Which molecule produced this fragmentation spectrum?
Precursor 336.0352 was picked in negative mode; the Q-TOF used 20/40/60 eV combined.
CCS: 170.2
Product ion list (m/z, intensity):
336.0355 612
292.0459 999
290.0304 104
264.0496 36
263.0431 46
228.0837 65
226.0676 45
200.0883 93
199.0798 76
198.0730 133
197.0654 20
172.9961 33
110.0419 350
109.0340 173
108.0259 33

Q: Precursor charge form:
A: [M-H]-
Q: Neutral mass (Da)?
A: 337.0420
Q: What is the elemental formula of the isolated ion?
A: C15H11FNO5S-
Q: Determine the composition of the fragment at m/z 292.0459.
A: C14H11FNO3S-
Q: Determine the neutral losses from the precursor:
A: CO2 (carbon dioxide) to 292.0459, CH2O2 (formic acid (or H2O + CO)) to 290.0304
Q: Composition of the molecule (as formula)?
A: C15H12FNO5S
Q: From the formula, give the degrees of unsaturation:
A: 10
Q: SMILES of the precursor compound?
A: O=C(O)c1cc(F)ccc1NS(=O)(=O)c1ccc2c(c1)COC2
Q: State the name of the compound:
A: 2-(1,3-dihydro-2-benzofuran-5-sulfonamido)-5-fluorobenzoic acid
